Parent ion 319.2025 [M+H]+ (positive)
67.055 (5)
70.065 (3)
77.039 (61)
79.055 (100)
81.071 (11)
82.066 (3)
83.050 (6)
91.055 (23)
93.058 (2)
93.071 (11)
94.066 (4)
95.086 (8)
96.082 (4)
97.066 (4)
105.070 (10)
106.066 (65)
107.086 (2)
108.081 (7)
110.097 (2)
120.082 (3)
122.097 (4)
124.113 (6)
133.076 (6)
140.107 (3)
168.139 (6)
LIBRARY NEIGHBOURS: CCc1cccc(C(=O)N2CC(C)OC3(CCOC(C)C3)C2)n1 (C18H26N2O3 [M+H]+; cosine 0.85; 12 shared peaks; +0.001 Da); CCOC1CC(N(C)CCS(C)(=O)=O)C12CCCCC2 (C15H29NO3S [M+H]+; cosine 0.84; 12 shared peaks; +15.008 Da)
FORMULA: C18H26N2O3
SMILES: CCc1cccc(C(=O)N2CC3(CCOCC3)CCC2CO)n1
INSTRUMENT: Bruker timsTOF Pro 2
COLLISION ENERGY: 60 eV
CCS: 178.8
